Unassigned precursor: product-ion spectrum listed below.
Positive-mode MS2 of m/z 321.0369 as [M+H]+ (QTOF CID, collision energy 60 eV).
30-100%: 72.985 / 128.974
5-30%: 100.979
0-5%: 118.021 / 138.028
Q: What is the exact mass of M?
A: 320.0288
Q: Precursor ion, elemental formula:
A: C11H9ClF3N4O2+
Q: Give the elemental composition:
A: C11H8ClF3N4O2
Q: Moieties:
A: amide; furan; trifluoromethyl; aryl chloride
Q: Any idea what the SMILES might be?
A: O=C(c1ccc(Cl)o1)N1CCn2c(nnc2C(F)(F)F)C1
Q: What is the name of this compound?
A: 7-(5-chlorofuran-2-carbonyl)-3-(trifluoromethyl)-5H,6H,7H,8H-[1,2,4]triazolo[4,3-a]pyrazine
